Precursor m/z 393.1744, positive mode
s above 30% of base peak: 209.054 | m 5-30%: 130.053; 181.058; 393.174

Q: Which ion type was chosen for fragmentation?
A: [M+H]+
Q: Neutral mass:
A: 392.1660
Q: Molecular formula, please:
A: C19H22F2N4O3
Q: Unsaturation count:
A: 10
Q: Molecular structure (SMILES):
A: Cn1c(C(F)F)nc2cc(C(=O)N3CCN(C(=O)C4CCCO4)CC3)ccc21
Q: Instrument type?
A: Bruker timsTOF Pro 2
Q: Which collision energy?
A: stepped 20/40/60 eV
Q: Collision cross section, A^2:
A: 197.4
